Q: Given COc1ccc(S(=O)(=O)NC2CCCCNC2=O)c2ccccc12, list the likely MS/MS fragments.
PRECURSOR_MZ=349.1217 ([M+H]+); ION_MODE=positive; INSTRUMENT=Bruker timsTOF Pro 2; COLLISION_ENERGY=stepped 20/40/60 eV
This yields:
{114.047, 20%} [C9H6+] {127.055, 31%} [C10H7+] {142.042, 25%} [C10H6O+] {145.066, 25%} [C10H9O+] {157.066, 100%} [C11H9O+] {173.061, 94%} {191.049, 66%} {221.027, 66%} [C11H9O3S+]
CCS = 179.1
